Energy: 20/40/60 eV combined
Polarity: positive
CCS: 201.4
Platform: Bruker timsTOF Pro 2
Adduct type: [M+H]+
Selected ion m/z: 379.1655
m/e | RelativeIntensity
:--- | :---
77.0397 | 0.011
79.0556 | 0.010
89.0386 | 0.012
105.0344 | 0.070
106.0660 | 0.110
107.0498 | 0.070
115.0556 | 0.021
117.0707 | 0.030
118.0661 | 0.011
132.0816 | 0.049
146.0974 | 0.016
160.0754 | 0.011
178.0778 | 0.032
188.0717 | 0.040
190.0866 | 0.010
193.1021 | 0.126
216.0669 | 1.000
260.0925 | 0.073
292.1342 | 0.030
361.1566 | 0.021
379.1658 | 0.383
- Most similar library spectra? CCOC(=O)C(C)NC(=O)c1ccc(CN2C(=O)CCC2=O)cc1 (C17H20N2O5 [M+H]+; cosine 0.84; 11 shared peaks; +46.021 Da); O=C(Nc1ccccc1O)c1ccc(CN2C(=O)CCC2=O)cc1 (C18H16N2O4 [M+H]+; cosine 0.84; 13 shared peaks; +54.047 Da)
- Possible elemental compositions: C22H22N2O4 (+0.7 ppm), C15H22N8O2S (-1.1 ppm), C15H24F6N2S (+4.7 ppm), C12H23ClF4N6O (+6.4 ppm), C17H28F2N2OS2 (-7.6 ppm); 100 CHNOPSFCl formulas within 10 ppm
- Candidate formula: C22H22N2O4
- Substructure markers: 105.0344 = benzoyl
- What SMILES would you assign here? O=C(c1ccc(CN2C(=O)CCC2=O)cc1)N1CCOC(c2ccccc2)C1
